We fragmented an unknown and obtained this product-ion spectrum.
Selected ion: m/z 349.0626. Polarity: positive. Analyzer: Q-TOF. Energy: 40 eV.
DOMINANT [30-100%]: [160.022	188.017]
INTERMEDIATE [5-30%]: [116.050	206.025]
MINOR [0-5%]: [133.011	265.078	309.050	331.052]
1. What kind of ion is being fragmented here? [M+H]+
2. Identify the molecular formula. C17H11F3N2OS
3. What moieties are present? amide; benzene ring; thiazole; trifluoromethyl
4. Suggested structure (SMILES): O=C(Nc1ccccc1C(F)(F)F)c1csc(-c2ccccc2)n1
